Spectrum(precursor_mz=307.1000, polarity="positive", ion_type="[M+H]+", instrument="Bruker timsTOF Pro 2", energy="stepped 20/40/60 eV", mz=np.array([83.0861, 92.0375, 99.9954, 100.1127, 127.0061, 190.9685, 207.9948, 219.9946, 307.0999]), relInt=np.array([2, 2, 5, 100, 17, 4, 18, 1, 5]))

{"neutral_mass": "306.0917", "formula": "C11H19ClN4O2S", "groups": "primary amine, aniline nitrogen, sulfonamide, pyridine, aryl chloride", "smiles": "CC(C)C(C)(CN)NS(=O)(=O)c1cc(Cl)cnc1N"}
